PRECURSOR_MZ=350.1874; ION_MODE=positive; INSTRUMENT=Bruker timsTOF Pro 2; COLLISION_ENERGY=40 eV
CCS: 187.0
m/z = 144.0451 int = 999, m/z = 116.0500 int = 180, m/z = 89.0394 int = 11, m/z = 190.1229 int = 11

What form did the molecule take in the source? [M+H]+. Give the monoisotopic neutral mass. 349.1790. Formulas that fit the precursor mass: C14H23N9S (+1.2 ppm), C21H23N3O2 (+3.1 ppm), C26H23N (-8.4 ppm); 38 CHNOPSFCl formulas within 10 ppm. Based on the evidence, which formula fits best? C21H23N3O2. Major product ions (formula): 144.0451 C9H6NO+, 116.0500 C8H6N+. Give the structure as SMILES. COc1ccccc1N1CCC(CNC(=O)c2ccc3cc[nH]c3c2)C1. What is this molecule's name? N-{[1-(2-methoxyphenyl)pyrrolidin-3-yl]methyl}-1H-indole-6-carboxamide.
